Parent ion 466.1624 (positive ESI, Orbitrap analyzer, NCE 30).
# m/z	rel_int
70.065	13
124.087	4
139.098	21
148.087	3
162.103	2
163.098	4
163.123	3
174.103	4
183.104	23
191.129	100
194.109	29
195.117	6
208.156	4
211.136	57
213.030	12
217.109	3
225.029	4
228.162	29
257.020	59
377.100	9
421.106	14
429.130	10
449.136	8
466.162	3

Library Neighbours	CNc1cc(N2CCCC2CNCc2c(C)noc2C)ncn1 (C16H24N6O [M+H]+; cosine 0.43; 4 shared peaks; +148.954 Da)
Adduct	[M+H]+
Neutral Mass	465.1559
Candidate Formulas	C14H25Cl2F4N9 (+1.1 ppm), C20H22F3N7OS (-1.6 ppm), C13H27F3N7O4PS (+3.5 ppm), C21H27N3O7S (-4.0 ppm); 124 CHNOPSFCl formulas within 5 ppm
Formula	C20H22F3N7OS
Fragments	421.106 C18H16F3N6OS+; 228.162 C10H19FN5+; 211.136 C10H16FN4+; 194.109 C10H13FN3+; 191.129 C10H15N4+; 183.104 C8H12FN4+; 139.098 C6H11N4+; 70.065 C4H8N+
Rdbe	12
Class	Organoheterocyclic compounds > Azoles > Thiazoles
Smiles	c1ccc(F)c(-c2nc(C(=O)Nc3cnn(C)c3N3CCC(N)C(F)CC3)c(N)s2)c1F
